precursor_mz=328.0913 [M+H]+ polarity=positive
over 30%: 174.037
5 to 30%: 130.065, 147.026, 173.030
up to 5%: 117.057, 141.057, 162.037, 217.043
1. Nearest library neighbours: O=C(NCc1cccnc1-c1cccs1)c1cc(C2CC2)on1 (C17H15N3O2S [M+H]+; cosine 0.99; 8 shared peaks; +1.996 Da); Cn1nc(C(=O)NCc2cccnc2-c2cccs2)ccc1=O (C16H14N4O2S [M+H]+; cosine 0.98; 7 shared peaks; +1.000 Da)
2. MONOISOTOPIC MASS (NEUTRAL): 327.0842
3. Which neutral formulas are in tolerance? C9H15F6N3OS (+0.1 ppm), C17H14FN3OS (-0.4 ppm), C11H22ClN3O2S2 (-0.5 ppm), C9H16ClF2N7S (-1.3 ppm), C12H23ClNO3PS (+4.7 ppm); 35 CHNOPSFCl formulas within 5 ppm
4. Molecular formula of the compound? C17H14FN3OS
5. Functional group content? urea; benzene ring; pyridine; thiophene; aryl fluoride
6. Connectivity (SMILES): O=C(NCc1cccnc1-c1cccs1)Nc1ccccc1F
7. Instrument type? Orbitrap ID-X
8. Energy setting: NCE 60
